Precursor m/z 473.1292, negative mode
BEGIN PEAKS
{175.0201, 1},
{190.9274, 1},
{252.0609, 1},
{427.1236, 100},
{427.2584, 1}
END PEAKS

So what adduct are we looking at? [M+HCOO]-. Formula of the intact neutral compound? C24H20N4O2S. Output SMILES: CC(=O)Nc1ccc(C(=O)CSc2nnc(-c3ccccc3)n2-c2ccccc2)cc1. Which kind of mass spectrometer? Orbitrap ID-X. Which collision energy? NCE 20.
